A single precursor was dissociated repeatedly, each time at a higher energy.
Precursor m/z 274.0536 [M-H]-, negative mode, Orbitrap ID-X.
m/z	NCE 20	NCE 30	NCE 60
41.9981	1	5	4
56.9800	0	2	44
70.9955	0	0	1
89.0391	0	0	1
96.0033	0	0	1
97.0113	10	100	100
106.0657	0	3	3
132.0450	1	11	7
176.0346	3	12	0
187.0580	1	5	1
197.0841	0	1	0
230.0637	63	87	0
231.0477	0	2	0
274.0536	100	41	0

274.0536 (C14H12NO3S-) rules the low-energy spectrum, and 97.0113 (C5H5S-) rules the high-energy one.
1. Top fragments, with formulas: 230.0637 C13H12NOS-, 176.0346 C9H6NO3-, 132.0450 C8H6NO-, 97.0113 C5H5S-
2. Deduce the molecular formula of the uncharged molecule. C14H13NO3S
3. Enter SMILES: Cc1cc(NC(=O)c2cscc2C)ccc1C(=O)O
